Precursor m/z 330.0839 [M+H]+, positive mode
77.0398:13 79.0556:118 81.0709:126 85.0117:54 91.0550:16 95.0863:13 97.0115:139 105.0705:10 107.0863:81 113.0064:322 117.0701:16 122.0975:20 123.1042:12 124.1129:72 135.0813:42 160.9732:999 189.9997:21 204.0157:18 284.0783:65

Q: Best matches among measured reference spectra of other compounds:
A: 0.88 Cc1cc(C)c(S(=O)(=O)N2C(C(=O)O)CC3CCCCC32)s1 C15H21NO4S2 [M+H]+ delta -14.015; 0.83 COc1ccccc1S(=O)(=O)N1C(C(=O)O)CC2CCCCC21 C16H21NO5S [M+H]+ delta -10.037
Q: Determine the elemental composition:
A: C14H19NO4S2
Q: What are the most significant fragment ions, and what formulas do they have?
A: 160.9732 C5H5O2S2+, 107.0863 C8H11+, 97.0115 C5H5S+, 81.0709 C6H9+, 79.0556 C6H7+
Q: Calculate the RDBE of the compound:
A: 6
Q: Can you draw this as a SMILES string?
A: Cc1csc(S(=O)(=O)N2C(C(=O)O)CC3CCCCC32)c1
Q: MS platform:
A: Bruker timsTOF Pro 2
Q: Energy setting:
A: 40 eV
Q: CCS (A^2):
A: 166.6
